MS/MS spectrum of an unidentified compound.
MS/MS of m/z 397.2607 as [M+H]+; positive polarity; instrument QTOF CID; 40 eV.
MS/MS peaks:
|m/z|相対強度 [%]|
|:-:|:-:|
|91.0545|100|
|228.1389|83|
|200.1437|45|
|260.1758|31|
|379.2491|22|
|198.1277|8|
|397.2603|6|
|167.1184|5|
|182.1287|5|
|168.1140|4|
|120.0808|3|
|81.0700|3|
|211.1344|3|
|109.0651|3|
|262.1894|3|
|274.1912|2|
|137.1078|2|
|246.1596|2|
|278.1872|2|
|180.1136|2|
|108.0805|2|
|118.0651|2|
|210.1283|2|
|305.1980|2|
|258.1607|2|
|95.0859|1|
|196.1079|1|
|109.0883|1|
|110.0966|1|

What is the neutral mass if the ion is [M+H]+? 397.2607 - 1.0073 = 396.2534 Da.
Formula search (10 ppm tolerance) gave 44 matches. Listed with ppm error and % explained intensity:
C20H33FN4O3 -0.6 ppm, 72%
C21H37N2O3P -1.9 ppm, 69%
C23H32N4O2 +2.3 ppm, 99%
C18H33ClN8 +4.4 ppm, 86%
C16H29FN10O +6.2 ppm, 99%
Parsimony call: C23H32N4O2 (+2.3 ppm, RDBE 10) beats C16H29FN10O, which covers the fragments equally but needs more heteroatom kinds.
My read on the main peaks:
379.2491 C23H31N4O+, loss of water (H2O)
260.1758 C15H22N3O+, loss of C8H11NO
228.1389 C15H18NO+, loss of C8H15N3O
200.1437 C14H18N+, loss of C9H15N3O2
198.1277 C14H16N+, loss of C9H17N3O2
182.1287 C9H16N3O+, loss of C14H17NO
168.1140 C8H14N3O+, loss of C15H19NO
167.1184 C9H15N2O+, loss of C14H18N2O
91.0545 C7H7+, loss of C16H26N4O2; benzyl/tropylium
Substructure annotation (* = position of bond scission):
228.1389 *C(=O)C12CCCC1CN(Cc1ccccc1)C2
200.1437 *C12CCCC1CN(Cc1ccccc1)C2
198.1277 *C12CCCC1CN(Cc1ccccc1)C2
168.1140 *Nc1c(C)nn(CCOC)c1C
This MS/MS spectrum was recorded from c1(C)c(NC(=O)C23CCCC2CN(Cc2ccccc2)C3)c(C)nn1CCOC, which has the formula C23H32N4O2.
A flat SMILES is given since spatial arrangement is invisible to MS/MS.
